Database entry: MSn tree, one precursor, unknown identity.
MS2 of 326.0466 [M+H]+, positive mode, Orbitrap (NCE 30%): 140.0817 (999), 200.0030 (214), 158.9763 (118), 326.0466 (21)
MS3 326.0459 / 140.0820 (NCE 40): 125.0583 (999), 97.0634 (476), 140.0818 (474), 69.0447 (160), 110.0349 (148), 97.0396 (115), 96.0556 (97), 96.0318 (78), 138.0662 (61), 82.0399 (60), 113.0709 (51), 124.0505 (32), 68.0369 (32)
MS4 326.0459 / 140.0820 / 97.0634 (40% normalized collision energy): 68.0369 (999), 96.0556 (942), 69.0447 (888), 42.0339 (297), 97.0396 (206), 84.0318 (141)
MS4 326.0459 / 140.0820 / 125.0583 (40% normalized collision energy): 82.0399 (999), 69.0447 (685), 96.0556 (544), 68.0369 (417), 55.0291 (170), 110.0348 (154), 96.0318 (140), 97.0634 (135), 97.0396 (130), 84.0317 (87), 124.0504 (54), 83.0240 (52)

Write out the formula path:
C14H14Cl2N3O2+, minus C8H4Cl2O gives C6H10N3O+, minus C2H3O gives C4H7N3+
C14H14Cl2N3O2+, minus C8H4Cl2O gives C6H10N3O+, minus CH3 gives C5H7N3O+
1. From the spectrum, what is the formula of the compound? C14H13Cl2N3O2
2. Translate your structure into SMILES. COc1cnc(N(C)C(=O)Cc2c(Cl)cccc2Cl)nc1
